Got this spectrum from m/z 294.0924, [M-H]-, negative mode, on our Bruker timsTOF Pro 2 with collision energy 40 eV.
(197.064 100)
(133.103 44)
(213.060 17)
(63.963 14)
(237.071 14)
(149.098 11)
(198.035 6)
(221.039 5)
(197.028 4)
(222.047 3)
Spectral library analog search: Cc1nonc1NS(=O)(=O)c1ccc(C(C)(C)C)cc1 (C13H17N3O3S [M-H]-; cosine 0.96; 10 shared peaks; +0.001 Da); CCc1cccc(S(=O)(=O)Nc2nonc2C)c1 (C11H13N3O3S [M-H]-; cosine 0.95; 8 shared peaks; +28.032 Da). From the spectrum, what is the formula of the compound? C13H17N3O3S. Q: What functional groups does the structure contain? sulfonamide; benzene ring. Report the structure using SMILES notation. CCc1ccc(S(=O)(=O)Nc2nonc2C)cc1CC.
